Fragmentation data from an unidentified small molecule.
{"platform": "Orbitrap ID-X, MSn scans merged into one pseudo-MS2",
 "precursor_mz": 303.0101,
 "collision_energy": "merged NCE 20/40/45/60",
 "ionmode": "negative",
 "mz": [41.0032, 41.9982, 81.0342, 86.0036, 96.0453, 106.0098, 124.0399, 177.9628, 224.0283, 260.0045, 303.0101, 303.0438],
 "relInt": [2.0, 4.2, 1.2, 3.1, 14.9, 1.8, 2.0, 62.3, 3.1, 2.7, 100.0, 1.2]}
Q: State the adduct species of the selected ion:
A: [M-H]-
Q: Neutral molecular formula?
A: C12H11Cl2FN2O2
Q: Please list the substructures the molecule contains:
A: amide, lactam, benzene ring, aryl fluoride, aryl chloride
Q: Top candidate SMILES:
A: O=C1CCCC(C(=O)Nc2cc(Cl)c(F)c(Cl)c2)N1
